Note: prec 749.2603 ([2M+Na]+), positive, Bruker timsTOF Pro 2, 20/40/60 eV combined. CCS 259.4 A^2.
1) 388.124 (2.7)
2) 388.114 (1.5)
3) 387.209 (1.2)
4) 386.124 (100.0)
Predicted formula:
C18H22ClN3O3
Ion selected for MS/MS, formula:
C36H44Cl2N6NaO6+
